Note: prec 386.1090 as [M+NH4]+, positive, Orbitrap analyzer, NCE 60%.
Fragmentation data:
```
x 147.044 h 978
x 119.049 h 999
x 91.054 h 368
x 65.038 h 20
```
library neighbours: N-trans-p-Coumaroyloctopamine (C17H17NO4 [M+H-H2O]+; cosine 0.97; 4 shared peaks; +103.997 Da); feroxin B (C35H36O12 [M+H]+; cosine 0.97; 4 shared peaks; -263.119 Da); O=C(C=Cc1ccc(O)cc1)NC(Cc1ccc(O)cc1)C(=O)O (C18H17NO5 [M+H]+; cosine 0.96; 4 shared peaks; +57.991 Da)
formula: C16H16O10
rdbe: 9
class: Cinnamic acids and derivatives / Hydroxycinnamic acids and derivatives
groups: carboxylic acid, ester, phenol, alcohol, methoxy, benzene ring
smiles: c1cc(C=CC(=O)OC(C(=O)O)C(O)(CC(=O)O)C(=O)OC)ccc1O
